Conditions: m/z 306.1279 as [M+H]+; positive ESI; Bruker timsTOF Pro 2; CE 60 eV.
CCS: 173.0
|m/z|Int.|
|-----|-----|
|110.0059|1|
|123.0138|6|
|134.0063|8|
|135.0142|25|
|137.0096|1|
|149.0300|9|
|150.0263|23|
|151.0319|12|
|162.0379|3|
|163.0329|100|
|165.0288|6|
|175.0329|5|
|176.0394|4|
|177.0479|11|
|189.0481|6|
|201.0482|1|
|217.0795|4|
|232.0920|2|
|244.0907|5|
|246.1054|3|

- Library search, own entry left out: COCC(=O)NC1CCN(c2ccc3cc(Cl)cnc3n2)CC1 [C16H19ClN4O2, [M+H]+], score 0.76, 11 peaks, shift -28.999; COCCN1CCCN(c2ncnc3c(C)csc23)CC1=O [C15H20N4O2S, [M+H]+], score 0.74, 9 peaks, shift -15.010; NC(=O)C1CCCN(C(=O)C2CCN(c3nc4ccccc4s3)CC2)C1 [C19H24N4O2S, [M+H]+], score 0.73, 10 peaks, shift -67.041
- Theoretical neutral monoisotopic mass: 305.1198
- Which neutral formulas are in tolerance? C10H14F3N7O (-1.9 ppm), C15H19N3O2S (+2.7 ppm), C7H18ClF2N7O2 (+9.1 ppm); 40 CHNOPSFCl formulas within 10 ppm
- Give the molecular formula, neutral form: C15H19N3O2S
- Fragment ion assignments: 177.0479 C9H9N2S+, 163.0329 C8H7N2S+, 151.0319 C7H7N2S+, 150.0263 C7H6N2S+, 135.0142 C7H5NS+
- What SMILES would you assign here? COCC(=O)N1CCC(Nc2ccnc3ccsc23)CC1
